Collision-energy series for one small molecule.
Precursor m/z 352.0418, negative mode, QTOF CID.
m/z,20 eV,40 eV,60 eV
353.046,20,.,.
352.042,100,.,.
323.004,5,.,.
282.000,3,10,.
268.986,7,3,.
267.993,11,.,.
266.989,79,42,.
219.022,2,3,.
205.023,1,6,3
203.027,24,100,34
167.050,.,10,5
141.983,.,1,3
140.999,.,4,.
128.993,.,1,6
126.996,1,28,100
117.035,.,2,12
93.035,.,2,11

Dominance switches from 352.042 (C16H15ClNO4S-) to 126.996 (C6H4ClO-) across the collision energy range.
Adduct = [M-H]-
Fragments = 282.000 C12H9ClNO3S-; 266.989 C12H8ClO3S-; 203.027 C12H8ClO-; 167.050 C12H7O-; 126.996 C6H4ClO-; 93.035 C6H5O-
Formula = C16H16ClNO4S
Smiles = O=S(=O)(NC1(CO)CC1)c1ccc(Oc2ccccc2)c(Cl)c1
